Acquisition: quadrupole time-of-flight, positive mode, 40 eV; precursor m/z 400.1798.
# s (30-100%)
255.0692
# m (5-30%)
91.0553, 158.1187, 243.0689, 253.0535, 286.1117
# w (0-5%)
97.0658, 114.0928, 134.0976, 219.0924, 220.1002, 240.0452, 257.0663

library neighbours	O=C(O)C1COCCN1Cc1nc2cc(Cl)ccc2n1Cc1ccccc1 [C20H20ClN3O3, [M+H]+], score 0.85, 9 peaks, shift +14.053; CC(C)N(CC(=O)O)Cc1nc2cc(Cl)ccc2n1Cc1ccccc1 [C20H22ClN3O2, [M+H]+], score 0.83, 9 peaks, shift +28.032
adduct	[M+H]+
formula	C22H26ClN3O2
precursor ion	C22H27ClN3O2+
diagnostic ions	91.0553 = benzyl/tropylium
smiles	CN(Cc1nc2cc(Cl)ccc2n1Cc1ccccc1)C1(CO)CCOCC1
